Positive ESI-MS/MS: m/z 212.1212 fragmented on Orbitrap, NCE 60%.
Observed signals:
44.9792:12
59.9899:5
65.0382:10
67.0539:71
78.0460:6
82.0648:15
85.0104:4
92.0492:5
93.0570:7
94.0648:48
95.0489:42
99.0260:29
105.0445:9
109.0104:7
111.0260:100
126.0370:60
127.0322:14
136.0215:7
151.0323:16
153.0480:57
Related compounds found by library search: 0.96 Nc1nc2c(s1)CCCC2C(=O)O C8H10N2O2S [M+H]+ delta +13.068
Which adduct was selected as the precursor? [M+H]+
How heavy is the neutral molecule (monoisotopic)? 211.1143
Candidate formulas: C8H19FNO2P (+0.9 ppm), C10H17N3S (-1.9 ppm), C7H15F2N3O2 (+3.3 ppm); 4 CHNOPSFCl formulas within 5 ppm
Which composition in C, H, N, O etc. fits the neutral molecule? C10H17N3S
Peak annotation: 153.0480 C7H9N2S+; 151.0323 C7H7N2S+; 126.0370 C6H8NS+; 82.0648 C5H8N+; 67.0539 C5H7+
Predicted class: Organonitrogen compounds / Amines
SMILES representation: CCCNC1CCc2nc(N)sc2C1
